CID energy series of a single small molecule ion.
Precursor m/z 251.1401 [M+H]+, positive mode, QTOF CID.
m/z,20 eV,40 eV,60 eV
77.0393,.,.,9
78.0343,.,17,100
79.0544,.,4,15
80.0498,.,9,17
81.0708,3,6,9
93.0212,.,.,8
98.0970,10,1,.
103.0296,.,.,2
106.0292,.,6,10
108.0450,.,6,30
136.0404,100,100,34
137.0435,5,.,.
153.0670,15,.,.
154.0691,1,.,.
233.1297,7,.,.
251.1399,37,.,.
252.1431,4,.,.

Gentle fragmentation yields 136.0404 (C7H6NO2+) as the main ion, while stronger fragmentation makes 78.0343 (C5H4N+) the main ion.
For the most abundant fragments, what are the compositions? 153.0670 C7H9N2O2+; 136.0404 C7H6NO2+; 108.0450 C6H6NO+; 106.0292 C6H4NO+; 98.0970 C6H12N+; 80.0498 C5H6N+; 79.0544 C6H7+; 78.0343 C5H4N+. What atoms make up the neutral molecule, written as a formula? C13H18N2O3. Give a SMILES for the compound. COc1ncccc1C(=O)NC1CCC(CO)C1. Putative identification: N-[(1S,3R)-3-(hydroxymethyl)cyclopentyl]-2-methoxypyridine-3-carboxamide.
